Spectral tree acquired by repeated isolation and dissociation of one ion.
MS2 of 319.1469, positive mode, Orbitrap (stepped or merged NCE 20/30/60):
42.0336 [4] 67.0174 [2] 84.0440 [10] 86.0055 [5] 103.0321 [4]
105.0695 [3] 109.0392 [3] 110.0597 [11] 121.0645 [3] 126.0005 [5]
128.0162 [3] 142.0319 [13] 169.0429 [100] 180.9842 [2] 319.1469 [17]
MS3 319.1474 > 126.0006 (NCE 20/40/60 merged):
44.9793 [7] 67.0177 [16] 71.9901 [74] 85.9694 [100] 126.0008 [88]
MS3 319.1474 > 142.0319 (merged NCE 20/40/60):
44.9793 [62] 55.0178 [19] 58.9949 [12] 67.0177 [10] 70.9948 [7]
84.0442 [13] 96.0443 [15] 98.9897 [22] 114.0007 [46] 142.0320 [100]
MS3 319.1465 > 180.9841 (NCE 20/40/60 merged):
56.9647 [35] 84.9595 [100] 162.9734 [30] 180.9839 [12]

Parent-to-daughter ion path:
C17H23N2O2S+ -(C12H19NO)-> C5H4NOS+
adduct	[M+H]+
formula	C17H22N2O2S
smiles	c1(OCCSc2nc(=O)cc(C)[nH]2)cc(C)ccc1C(C)C
